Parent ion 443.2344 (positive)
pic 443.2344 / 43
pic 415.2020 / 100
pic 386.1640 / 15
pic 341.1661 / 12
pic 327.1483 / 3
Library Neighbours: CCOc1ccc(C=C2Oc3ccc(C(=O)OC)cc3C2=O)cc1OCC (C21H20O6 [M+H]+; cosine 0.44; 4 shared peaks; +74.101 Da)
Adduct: [M+H]+
Candidate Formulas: C17H38N4O5S2 (-2.8 ppm), C28H30N2O3 (+3.3 ppm), C23H28F2N6O (-4.8 ppm); 60 CHNOPSFCl formulas within 5 ppm
Formula: C28H30N2O3
Precursor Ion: C28H31N2O3+
Fragments: 415.2020 C26H27N2O3+; 386.1640 C24H22N2O3+; 341.1661 C23H21N2O+
Neutral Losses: C2H4 (ethylene) to 415.2020
Name: RHODAMINE 6G
Smiles: CCN=c1cc2oc3cc(NCC)c(C)cc3c(-c3ccccc3C(=O)OCC)c-2cc1C
Instrument: Orbitrap ID-X, MSn scans merged into one pseudo-MS2
Collision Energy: NCE 20/40/60 merged
